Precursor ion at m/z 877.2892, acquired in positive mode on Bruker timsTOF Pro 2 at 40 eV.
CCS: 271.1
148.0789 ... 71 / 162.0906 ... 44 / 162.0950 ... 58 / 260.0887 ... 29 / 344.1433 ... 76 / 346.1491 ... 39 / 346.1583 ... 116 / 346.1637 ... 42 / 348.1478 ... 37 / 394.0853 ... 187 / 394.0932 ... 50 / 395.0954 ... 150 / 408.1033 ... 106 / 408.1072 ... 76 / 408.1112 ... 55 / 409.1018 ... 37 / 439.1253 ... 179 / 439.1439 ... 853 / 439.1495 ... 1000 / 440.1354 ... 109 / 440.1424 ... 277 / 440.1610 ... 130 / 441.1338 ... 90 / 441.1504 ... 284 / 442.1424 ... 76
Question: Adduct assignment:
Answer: [2M+H]+
Question: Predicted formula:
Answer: C19H26N4O4S2
Question: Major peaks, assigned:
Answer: 346.1583 C18H24N3O2S+; 162.0906 C10H12NO+
Question: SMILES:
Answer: CCN(Cc1ccc(C(=O)N(C)C)cc1)C(=O)NCc1ccc(S(=O)(=O)NC)s1
